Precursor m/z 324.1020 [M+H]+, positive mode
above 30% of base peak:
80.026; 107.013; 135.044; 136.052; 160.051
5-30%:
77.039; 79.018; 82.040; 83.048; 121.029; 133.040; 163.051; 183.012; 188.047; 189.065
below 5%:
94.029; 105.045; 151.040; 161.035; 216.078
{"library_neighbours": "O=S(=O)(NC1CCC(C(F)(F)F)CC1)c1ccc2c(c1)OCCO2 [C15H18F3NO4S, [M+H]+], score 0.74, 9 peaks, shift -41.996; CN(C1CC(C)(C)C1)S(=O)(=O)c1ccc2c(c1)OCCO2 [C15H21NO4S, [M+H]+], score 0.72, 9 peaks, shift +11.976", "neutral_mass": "323.0940", "candidate_formulas": "C14H14F5NO2 (+0.8 ppm), C14H17N3O4S (+2.3 ppm), C17H14ClN5 (+2.9 ppm), C13H19ClFNO5 (+3.5 ppm), C13H20Cl2FN3O (-6.3 ppm); 65 CHNOPSFCl formulas within 10 ppm", "formula": "C14H17N3O4S", "precursor_ion": "C14H18N3O4S+", "smiles": "CC(C)n1nccc1NS(=O)(=O)c1ccc2c(c1)OCCO2", "instrument": "Bruker timsTOF Pro 2", "collision_energy": "60 eV", "ccs": "173.8"}
